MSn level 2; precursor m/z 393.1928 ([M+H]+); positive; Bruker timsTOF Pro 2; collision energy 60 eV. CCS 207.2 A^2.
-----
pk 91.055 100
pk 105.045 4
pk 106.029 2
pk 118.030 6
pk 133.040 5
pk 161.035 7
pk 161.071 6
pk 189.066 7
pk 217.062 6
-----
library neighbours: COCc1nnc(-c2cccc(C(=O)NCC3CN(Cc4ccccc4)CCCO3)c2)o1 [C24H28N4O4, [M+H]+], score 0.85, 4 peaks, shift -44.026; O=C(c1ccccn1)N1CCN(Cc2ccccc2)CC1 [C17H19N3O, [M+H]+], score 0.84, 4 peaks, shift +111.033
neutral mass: 392.1848
formula: C22H24N4O3
name: 7-(4-benzylpiperazine-1-carbonyl)-3-ethyl-1,2,3,4-tetrahydroquinazoline-2,4-dione
smiles: CCn1c(=O)[nH]c2cc(C(=O)N3CCN(Cc4ccccc4)CC3)ccc2c1=O
